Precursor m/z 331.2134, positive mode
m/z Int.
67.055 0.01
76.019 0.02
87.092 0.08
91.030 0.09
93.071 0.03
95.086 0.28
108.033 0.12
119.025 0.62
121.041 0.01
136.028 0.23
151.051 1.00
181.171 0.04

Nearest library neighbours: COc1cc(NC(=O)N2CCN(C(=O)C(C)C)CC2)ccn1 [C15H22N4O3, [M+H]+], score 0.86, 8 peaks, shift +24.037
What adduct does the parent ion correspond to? [M+H]+
Formula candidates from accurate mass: C18H26N4O2 (+1.7 ppm), C13H27ClN8 (+4.2 ppm), C15H30N4O2S (-8.6 ppm); 20 CHNOPSFCl formulas within 10 ppm
Which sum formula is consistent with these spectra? C18H26N4O2
Annotate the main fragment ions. 151.051 C7H7N2O2+, 136.028 C6H4N2O2+, 119.025 C6H3N2O+, 108.033 C5H4N2O+, 95.086 C7H11+
m/z 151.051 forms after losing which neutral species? C11H20N2
Annotated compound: 4-{bicyclo[2.2.1]heptan-2-yl}-N-(2-methoxypyridin-4-yl)piperazine-1-carboxamide
Which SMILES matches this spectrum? COc1cc(NC(=O)N2CCN(C3CC4CCC3C4)CC2)ccn1
Which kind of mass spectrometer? Bruker timsTOF Pro 2
Which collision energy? 60 eV
CCS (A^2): 189.6
